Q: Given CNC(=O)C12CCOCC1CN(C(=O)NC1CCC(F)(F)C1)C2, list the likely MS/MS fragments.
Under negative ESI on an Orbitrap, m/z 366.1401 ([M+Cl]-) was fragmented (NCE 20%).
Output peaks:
41.0027 (16%) "C2HO-", 44.9977 (28%), 320.0887 (100%), 366.1402 (28%)
